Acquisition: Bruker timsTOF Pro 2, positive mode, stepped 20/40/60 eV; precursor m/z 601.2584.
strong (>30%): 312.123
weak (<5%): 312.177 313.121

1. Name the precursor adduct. [2M+Na]+
2. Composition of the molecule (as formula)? C14H16FN5O
3. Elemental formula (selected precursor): C28H32F2N10NaO2+
